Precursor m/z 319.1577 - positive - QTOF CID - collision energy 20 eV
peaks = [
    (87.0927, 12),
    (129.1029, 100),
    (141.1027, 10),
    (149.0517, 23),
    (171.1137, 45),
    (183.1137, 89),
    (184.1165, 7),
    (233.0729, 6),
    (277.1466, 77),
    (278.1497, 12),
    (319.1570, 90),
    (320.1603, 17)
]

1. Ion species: [M+H]+
2. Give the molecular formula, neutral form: C16H19FN4O2
3. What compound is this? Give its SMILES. CC(=O)N1CCN(C(=O)CCNc2ccc(F)cc2C#N)CC1
